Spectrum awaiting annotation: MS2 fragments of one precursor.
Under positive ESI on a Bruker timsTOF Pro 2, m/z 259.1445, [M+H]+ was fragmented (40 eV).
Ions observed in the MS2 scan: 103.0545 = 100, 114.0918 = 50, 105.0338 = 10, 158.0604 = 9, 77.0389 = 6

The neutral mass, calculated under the [M+H]+ assumption, is 259.1445 - 1.0073 = 258.1372 Da.
13 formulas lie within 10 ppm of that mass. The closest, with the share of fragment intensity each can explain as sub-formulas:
C6H20FN6O2P +1.1 ppm, 97%
C8H18N8S -1.1 ppm, 61%
C15H18N2O2 +1.5 ppm, 100%
C12H19FN2O3 -2.9 ppm, 32%
C8H15FN8O +7.5 ppm, 100%
Fragment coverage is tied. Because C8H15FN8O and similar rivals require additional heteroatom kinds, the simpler C15H18N2O2 is chosen (+1.5 ppm; RDBE 8).
What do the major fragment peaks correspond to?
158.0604 C10H8NO+, loss of C5H11NO
114.0918 C6H12NO+, loss of C9H7NO
77.0389 C6H5+, loss of C9H14N2O2; phenyl
Here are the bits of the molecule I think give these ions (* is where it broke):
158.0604 *Cc1ncc(-c2ccccc2)o1
114.0918 *CN1CCOCC1C
77.0389 *c1ccccc1
Verdict: CC1COCCN1Cc1ncc(-c2ccccc2)o1 (formula C15H18N2O2).
